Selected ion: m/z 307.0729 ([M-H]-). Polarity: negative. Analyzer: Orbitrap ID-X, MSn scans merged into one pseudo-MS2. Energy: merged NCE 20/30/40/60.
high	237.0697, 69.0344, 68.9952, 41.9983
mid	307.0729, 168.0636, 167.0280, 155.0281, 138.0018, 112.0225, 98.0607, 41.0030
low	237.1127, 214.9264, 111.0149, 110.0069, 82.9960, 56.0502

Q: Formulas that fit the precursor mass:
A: C9H14ClFN6O3 (+0.6 ppm), C12H15F3N2O2S (-1.5 ppm), C12H13ClN6O2 (+4.3 ppm); 29 CHNOPSFCl formulas within 5 ppm
Q: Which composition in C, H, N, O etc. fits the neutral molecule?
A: C12H15F3N2O2S
Q: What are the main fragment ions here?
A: 237.0697 C11H13N2O2S-, 167.0280 C7H7N2OS-, 69.0344 C4H5O-, 68.9952 CF3-, 41.9983 CNO-
Q: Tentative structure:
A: FC(F)(F)C1(O)CCN(C(=O)Nc2cscc2C)CC1
